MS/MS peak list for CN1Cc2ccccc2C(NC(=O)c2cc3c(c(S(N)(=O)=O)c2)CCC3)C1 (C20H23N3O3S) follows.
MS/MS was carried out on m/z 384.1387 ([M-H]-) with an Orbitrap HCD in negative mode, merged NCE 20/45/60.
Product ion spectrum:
41.998|14% (CNO-)
61.970|13% (NOS-)
63.962|5% (O2S-)
79.981|64% (H2NO2S-)
144.045|3%
175.087|7% (C10H11N2O-)
196.043|31% (C9H10NO2S-)
239.049|42% (C10H11N2O3S-)
384.141|100%
